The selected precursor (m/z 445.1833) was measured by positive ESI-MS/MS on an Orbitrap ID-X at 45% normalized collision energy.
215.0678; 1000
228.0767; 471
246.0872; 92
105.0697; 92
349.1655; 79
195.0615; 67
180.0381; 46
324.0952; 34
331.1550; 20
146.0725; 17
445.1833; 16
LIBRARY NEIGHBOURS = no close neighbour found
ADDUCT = [M+H]+
FORMULA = C23H23F3N4O2
FRAGMENTS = 349.1655 C20H21N4O2+; 228.0767 C12H10N3O2+; 215.0678 C11H10F3O+; 195.0615 C11H9F2O+; 105.0697 C8H9+
SMILES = COc1ccc(C2CC(C(F)(F)F)n3ncc(C(=O)NCCc4ccccc4)c3N2)cc1
